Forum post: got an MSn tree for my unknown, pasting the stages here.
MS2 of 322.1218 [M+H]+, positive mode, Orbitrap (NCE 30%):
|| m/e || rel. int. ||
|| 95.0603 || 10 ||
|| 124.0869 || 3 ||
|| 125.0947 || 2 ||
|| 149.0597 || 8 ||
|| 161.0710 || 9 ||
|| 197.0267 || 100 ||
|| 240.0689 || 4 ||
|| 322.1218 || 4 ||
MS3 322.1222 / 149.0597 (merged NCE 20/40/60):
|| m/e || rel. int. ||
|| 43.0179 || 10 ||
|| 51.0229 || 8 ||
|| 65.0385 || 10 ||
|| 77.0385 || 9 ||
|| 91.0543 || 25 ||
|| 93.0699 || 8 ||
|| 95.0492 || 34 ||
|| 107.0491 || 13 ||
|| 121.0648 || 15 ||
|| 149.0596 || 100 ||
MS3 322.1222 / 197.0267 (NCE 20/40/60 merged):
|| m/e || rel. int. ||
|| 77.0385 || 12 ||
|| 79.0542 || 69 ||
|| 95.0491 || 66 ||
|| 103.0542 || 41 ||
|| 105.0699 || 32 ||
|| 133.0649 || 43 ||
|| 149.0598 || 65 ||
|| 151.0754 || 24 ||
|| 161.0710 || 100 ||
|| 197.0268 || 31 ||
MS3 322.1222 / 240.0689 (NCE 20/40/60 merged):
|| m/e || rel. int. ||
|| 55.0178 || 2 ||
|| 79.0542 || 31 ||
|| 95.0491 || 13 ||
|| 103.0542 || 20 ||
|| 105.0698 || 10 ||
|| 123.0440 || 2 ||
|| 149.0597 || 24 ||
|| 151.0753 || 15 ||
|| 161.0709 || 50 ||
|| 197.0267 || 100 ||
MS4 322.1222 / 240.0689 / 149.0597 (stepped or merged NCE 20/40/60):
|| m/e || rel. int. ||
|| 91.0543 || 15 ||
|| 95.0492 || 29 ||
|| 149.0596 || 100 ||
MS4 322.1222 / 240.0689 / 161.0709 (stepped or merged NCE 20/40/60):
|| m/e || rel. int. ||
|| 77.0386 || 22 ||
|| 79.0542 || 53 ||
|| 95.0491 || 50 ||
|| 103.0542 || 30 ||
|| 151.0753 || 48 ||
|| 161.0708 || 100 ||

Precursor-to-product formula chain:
C15H20N3O3S+, minus C6H11N3 gives C9H9O3S+
C15H20N3O3S+, minus C4H6N2 gives C11H14NO3S+
Question: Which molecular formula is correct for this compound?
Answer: C15H19N3O3S
Question: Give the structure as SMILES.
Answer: CC1Cc2cc(S(=O)(=O)N(C)Cc3cnn(C)c3)ccc2O1
